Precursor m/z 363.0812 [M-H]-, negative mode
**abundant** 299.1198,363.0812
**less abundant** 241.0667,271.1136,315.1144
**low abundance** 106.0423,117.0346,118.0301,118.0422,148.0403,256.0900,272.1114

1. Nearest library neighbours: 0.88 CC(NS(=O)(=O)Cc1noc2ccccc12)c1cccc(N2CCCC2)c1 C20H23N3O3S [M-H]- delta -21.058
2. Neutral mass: 364.0893
3. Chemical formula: C17H17FN2O4S
4. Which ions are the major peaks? 118.0422 C8H6O-; 118.0301 C7H4NO-; 117.0346 C8H5O-; 106.0423 C7H6O-
5. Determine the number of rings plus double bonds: 10
6. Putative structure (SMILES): COc1ccc(C(C)NS(=O)(=O)Cc2noc3ccccc23)cc1F
7. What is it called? 1-(1,2-benzoxazol-3-yl)-N-[1-(3-fluoro-4-methoxyphenyl)ethyl]methanesulfonamide
8. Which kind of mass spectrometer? Bruker timsTOF Pro 2
9. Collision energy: 20 eV
10. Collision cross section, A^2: 179.2
